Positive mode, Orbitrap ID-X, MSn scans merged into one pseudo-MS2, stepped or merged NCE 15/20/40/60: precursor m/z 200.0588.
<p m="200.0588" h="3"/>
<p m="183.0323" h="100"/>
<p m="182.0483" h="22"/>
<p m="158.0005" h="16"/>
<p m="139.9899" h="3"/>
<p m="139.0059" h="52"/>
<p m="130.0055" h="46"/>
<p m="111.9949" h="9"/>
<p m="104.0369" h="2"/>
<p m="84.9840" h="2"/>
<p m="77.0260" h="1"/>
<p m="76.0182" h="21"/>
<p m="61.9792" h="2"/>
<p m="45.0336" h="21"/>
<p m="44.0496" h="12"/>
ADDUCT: [M+H]+
CANDIDATE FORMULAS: C8H10ClN3O (+1.4 ppm), C7H10N3O2P (+2.3 ppm), C6H6FN5O2 (+4.9 ppm); 5 CHNOPSFCl formulas within 5 ppm
FORMULA: C8H10ClN3O
GROUPS: amide; primary amine; pyridine; aryl chloride
SMILES: NCCNC(=O)c1ccc(Cl)cn1
NAME: Lazabemide
